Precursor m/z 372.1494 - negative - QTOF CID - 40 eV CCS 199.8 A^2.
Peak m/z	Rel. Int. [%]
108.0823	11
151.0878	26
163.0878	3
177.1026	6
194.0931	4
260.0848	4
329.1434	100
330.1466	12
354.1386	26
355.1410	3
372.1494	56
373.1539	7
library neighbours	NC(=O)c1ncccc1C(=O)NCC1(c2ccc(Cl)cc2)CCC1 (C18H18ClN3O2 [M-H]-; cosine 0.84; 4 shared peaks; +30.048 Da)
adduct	[M-H]-
formula	C20H24ClN3O2
precursor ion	C20H23ClN3O2-
fragments	354.1386 C20H21ClN3O-; 329.1434 C19H22ClN2O-; 151.0878 C8H11N2O-
name	5-[4-(4-chlorophenyl)piperidine-1-carbonyl]-4-ethyl-2-methyl-1H-pyrrole-3-carboxamide
smiles	CCc1c(C(=O)N2CCC(c3ccc(Cl)cc3)CC2)[nH]c(C)c1C(N)=O
